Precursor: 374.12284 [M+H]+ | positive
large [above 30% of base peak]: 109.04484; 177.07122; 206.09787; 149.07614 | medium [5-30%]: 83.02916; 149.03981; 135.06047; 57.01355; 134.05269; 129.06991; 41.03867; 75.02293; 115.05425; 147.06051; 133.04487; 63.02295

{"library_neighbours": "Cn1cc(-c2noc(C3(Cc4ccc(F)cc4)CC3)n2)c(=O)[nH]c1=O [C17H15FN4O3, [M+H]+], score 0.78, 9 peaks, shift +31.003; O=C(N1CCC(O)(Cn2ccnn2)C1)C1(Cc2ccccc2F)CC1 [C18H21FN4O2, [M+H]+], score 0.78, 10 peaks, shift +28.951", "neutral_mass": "373.1148", "candidate_formulas": "C19H19NO7 (-1.6 ppm), C14H19F4NO6 (+1.9 ppm), C20H20FNO3S (+2.1 ppm), C18H22F3NS2 (+2.6 ppm), C15H16ClN9O (-2.9 ppm); 57 CHNOPSFCl formulas within 5 ppm", "formula": "C20H20FNO3S", "fragments": "206.09787 C12H13FNO+; 177.07122 C11H10FO+; 149.07614 C10H10F+; 149.03981 C9H6FO+; 109.04484 C7H6F+", "diagnostic_ions": "109.04484 = fluorobenzyl", "class": "Organoheterocyclic compounds > Thienopyridines", "smiles": "CC(=O)Oc1cc2c(s1)CCN(C(C(=O)C1CC1)c1ccccc1F)C2", "name": "Prasugrel", "instrument": "Orbitrap ID-X, MSn scans merged into one pseudo-MS2", "collision_energy": "merged NCE 20/30/40/60"}
